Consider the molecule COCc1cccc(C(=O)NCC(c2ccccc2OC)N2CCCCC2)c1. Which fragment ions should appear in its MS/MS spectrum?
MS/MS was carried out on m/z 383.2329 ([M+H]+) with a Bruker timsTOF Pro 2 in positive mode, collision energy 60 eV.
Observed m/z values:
77.0389 = 93 [C6H5+] | 86.0964 = 52 [C5H12N+] | 89.0389 = 999 [C7H5+] | 91.0546 = 183 [C7H7+] | 119.0497 = 156 [C8H7O+] | 121.0654 = 441 [C8H9O+] | 149.0604 = 732 [C9H9O2+]
CCS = 198.2
